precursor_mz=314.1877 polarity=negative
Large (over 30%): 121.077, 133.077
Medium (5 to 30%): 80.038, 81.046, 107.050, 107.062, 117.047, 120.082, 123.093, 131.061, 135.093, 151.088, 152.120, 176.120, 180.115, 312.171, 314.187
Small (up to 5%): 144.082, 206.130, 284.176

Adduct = [M-H]-
Neutral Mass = 315.1947
Formula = C18H25N3O2
Fragments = 133.077 C8H9N2-, 121.077 C7H9N2-, 80.038 C4H4N2-
Smiles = CC(NCC1CCCOC1c1ccn[nH]1)c1cccc(CO)c1
Instrument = Bruker timsTOF Pro 2
Collision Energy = 40 eV
Ccs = 176.2
